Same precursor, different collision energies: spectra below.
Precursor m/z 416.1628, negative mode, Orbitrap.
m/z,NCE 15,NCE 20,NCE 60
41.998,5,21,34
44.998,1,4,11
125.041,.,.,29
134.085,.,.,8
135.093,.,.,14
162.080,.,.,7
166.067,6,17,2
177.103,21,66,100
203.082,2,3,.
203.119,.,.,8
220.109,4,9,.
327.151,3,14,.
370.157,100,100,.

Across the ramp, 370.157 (C20H21FN3O3-) is the base peak at the low end and 177.103 (C10H13N2O-) at the high end.
Question: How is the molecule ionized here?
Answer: [M+HCOO]-
Question: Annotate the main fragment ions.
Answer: 370.157 C20H21FN3O3-; 327.151 C19H20FN2O2-; 177.103 C10H13N2O-; 135.093 C8H11N2-; 125.041 C7H6FO-; 41.998 CNO-
Question: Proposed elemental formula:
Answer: C20H22FN3O3
Question: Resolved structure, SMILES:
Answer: CC(=O)Nc1c(C)cc(NC(=O)NC2COc3ccc(F)cc3C2)cc1C
Question: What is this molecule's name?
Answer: N-(4-{[(6-fluoro-3,4-dihydro-2H-1-benzopyran-3-yl)carbamoyl]amino}-2,6-dimethylphenyl)acetamide
